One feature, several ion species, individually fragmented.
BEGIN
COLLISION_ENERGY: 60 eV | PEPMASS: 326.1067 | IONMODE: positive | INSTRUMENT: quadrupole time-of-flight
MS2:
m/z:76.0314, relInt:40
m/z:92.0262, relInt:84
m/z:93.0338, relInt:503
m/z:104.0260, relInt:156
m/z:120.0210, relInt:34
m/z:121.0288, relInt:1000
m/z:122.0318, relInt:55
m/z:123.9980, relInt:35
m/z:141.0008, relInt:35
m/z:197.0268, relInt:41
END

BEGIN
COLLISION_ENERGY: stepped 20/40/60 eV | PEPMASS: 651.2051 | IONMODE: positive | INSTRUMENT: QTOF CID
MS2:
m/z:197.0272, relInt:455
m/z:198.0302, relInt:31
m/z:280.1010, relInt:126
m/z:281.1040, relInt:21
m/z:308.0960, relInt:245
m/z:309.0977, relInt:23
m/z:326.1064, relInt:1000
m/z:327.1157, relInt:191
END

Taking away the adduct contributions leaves 325.0994 from 326.1067 as [M+H]+; 325.0989 from 651.2051 as [2M+H]+.
- Write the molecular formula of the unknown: C15H19NO5S
- Key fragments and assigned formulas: from the [M+H]+ precursor, 197.0268 C9H9O3S+, 121.0288 C7H5O2+, 104.0260 C7H4O+, 93.0338 C6H5O+, 92.0262 C6H4O+
- What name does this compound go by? 1-[4-(ethanesulfonyl)benzoyl]piperidine-3-carboxylic acid
- Which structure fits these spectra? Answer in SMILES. CCS(=O)(=O)c1ccc(C(=O)N2CCCC(C(=O)O)C2)cc1
